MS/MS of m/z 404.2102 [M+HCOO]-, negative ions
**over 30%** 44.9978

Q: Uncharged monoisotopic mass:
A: 359.2121
Q: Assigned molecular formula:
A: C19H26FN5O
Q: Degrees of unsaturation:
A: 9
Q: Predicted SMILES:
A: CCn1nc(C)c(NC(=O)NC2CCCN(c3ccccc3F)C2)c1C
Q: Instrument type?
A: Orbitrap ID-X
Q: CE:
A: stepped or merged NCE 15/20/60
